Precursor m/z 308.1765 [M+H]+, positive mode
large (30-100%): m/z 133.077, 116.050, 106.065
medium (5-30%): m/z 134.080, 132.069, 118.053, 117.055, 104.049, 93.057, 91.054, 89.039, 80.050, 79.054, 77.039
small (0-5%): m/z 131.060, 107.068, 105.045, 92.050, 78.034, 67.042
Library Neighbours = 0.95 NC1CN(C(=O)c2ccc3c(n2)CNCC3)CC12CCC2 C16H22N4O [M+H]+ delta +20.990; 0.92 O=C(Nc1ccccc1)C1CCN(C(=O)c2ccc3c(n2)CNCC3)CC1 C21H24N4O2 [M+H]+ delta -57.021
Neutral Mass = 307.1685
Formula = C19H21N3O
Fragments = 133.077 C8H9N2+, 116.050 C8H6N+, 106.065 C7H8N+
Diagnostic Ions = 91.054 = benzyl/tropylium, 77.039 = phenyl
Rdbe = 11
Smiles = c1ccccc1C1CCN(C(=O)c2ccc3c(n2)CNCC3)C1
Instrument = Bruker timsTOF Pro 2
Collision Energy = 60 eV
Ccs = 178.6
